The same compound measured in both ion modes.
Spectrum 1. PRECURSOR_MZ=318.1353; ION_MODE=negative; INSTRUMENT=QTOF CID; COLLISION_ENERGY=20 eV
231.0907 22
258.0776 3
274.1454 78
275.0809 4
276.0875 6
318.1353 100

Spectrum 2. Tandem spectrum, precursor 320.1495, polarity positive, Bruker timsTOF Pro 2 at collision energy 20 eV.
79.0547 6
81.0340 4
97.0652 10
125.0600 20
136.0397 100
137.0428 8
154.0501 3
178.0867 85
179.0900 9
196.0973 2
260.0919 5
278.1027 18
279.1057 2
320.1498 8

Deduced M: 319.1426 from 318.1353 as [M-H]-; 319.1422 from 320.1495 as [M+H]+.
- Determine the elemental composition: C17H21NO5
- For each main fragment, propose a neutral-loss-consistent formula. from the [M+H]+ precursor, 278.1027 C14H16NO5+, 178.0867 C10H12NO2+, 136.0397 C7H6NO2+, 125.0600 C7H9O2+, 97.0652 C6H9O+
- Inferred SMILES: CC(C)Oc1ccc(C(=O)O)cc1NC(=O)C1CC2CCC1O2
- What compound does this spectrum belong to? 3-{7-oxabicyclo[2.2.1]heptane-2-amido}-4-(propan-2-yloxy)benzoic acid
